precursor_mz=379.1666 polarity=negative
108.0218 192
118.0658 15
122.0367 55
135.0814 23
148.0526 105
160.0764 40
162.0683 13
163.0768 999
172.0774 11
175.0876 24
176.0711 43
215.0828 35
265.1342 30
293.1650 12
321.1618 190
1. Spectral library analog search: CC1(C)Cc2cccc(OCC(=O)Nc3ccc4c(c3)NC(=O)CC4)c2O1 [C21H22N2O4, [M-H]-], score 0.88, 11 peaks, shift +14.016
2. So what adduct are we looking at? [M-H]-
3. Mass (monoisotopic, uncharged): 380.1736
4. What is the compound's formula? C22H24N2O4
5. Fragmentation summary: 321.1618 C20H21N2O2-; 215.0828 C12H11N2O2-; 176.0711 C10H10NO2-; 163.0768 C10H11O2-; 160.0764 C10H10NO-; 148.0526 C9H8O2-; 122.0367 C7H6O2-; 108.0218 C6H4O2-
6. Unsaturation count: 12
7. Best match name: 2-[(2,2-dimethyl-2,3-dihydro-1-benzofuran-7-yl)oxy]-N-(2-oxo-2,3,4,5-tetrahydro-1H-1-benzazepin-7-yl)acetamide
8. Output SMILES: CC1(C)Cc2cccc(OCC(=O)Nc3ccc4c(c3)CCCC(=O)N4)c2O1
9. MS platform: Bruker timsTOF Pro 2
10. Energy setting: 60 eV
11. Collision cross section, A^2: 203.6
